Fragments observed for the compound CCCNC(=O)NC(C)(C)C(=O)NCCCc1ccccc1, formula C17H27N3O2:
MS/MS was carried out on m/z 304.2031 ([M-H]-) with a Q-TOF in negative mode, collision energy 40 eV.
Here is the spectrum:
101.0709=9, 130.0656=9, 134.0965=34, 202.1254=17, 203.1198=11, 219.1499=100
CCS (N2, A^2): 181.5
